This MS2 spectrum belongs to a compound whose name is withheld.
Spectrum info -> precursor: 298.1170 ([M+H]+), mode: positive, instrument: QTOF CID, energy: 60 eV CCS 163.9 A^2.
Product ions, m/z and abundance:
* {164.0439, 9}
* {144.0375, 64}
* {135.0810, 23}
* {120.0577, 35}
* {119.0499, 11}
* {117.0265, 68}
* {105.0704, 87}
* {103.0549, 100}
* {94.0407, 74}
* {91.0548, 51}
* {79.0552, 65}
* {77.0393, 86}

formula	C14H14F3N3O
smiles	COc1cccc(C(C)Nc2nccc(C(F)(F)F)n2)c1
